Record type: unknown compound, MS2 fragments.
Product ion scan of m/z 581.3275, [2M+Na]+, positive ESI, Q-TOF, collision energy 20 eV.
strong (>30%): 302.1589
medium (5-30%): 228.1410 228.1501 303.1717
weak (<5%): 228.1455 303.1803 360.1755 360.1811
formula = C13H21N5O2
smiles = CCN1CC(C(=O)Nc2ncnn2C(C)(C)C)CC1=O
